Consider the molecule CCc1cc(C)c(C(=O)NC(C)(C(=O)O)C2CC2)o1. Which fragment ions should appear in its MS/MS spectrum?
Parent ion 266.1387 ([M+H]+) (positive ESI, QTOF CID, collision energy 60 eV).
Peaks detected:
Product m/z	rel_int	ion
77.0393	14	C6H5+
79.0548	19	C6H7+
81.0704	11	C6H9+
91.0541	2	C7H7+
94.0418	19	C6H6O+
122.0369	18	C7H6O2+
137.0602	100	C8H9O2+
